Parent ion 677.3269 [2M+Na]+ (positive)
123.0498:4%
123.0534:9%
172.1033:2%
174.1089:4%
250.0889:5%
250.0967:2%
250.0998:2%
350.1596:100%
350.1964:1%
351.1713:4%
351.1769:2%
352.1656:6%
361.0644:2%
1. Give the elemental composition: C17H21N5O2
2. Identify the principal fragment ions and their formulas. 350.1596 C17H21N5NaO2+, 123.0534 C4H8N2NaO+
3. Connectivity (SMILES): O=C1CN(C(=O)NCc2nccn2CCc2ccccc2)CCN1
4. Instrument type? Bruker timsTOF Pro 2
5. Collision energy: 20/40/60 eV combined
